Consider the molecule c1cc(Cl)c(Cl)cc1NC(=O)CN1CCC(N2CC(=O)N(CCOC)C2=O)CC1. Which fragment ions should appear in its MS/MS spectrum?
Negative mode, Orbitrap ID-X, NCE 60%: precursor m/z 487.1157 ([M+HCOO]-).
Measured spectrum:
tall:
157.061, 159.972
medium:
125.035, 156.053, 169.061, 283.040
short:
41.998 [CNO-], 83.024 [C3H3N2O-], 228.993 [C9H7Cl2N2O-]
